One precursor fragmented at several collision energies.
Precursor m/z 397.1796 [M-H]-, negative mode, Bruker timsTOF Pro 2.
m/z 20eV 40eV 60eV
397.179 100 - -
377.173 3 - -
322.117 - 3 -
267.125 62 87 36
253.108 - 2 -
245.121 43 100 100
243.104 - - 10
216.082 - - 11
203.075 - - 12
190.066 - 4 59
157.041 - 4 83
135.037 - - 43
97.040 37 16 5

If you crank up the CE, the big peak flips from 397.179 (C20H22FN6O2-) to 245.121 (C13H14FN4-).
Question: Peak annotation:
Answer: 267.125 C15H15N4O-, 245.121 C13H14FN4-, 243.104 C13H12FN4-, 203.075 C10H8FN4-, 97.040 C4H5N2O-
Question: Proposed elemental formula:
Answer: C20H23FN6O2
Question: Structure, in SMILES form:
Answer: C1CCCc2nnc(-c3ccc(F)c(NC(=O)CCCc4nc(C)no4)c3)n2C1
